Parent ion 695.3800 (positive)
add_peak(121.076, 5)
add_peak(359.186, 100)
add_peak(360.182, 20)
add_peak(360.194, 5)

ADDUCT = [2M+Na]+
FORMULA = C20H24N4O
SMILES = O=C(CCCc1c[nH]c2ccccc12)N1CCCC(c2ccn[nH]2)C1
NAME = 4-(1H-indol-3-yl)-1-[3-(1H-pyrazol-5-yl)piperidin-1-yl]butan-1-one
INSTRUMENT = Bruker timsTOF Pro 2
COLLISION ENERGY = 40 eV
CCS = 251.1
